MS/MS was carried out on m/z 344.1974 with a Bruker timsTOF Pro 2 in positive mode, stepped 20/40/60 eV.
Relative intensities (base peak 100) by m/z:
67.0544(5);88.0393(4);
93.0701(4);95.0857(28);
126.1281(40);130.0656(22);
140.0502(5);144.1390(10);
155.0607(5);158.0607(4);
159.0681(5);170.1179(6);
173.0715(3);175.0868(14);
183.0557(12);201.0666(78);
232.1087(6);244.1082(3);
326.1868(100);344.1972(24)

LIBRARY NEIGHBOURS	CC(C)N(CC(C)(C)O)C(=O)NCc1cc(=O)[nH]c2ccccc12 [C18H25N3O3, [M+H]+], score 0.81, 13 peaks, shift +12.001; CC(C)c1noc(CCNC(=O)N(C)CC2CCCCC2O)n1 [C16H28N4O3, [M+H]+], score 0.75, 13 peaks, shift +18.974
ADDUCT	[M+H]+
NEUTRAL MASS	343.1896
FORMULA	C19H25N3O3
FRAGMENTS	326.1868 C19H24N3O2+, 201.0666 C11H9N2O2+, 130.0656 C9H8N+, 126.1281 C8H16N+, 95.0857 C7H11+
GROUPS	alcohol, urea, benzene ring, pyridine
SMILES	C1CCCC(CN(C)C(=O)NCc2cc(=O)[nH]c3ccccc23)C1O
